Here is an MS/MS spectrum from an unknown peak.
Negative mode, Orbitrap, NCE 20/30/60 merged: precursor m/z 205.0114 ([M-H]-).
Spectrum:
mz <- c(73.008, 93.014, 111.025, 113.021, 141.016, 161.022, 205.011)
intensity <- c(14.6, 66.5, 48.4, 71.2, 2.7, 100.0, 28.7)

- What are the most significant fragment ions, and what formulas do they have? 161.022 C7H4F3O-; 113.021 C6H3F2-; 111.025 C6H4FO-; 93.014 C6H2F-; 73.008 C6H-
- Annotate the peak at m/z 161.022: C7H4F3O-
- Formula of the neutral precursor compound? C8H5F3O3
- Suggested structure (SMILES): O=C(O)c1cc(F)cc(OC(F)F)c1
- Proposed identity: 3-(difluoromethoxy)-5-fluorobenzoic acid
